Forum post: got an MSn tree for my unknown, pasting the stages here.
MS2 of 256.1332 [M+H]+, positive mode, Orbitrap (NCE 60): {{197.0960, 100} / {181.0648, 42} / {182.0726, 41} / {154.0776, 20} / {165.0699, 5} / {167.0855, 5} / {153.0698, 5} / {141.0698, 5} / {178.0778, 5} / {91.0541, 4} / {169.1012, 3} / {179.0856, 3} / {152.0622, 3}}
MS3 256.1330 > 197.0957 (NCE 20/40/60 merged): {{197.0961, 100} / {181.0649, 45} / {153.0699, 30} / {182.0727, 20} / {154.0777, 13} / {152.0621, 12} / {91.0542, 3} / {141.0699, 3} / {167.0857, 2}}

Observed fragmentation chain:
C16H18NO2+ -(C2H5NO)-> C14H13O+
MolecularFormula:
C16H17NO2
Give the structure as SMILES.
COC(=O)CC(N)c1ccc(-c2ccccc2)cc1
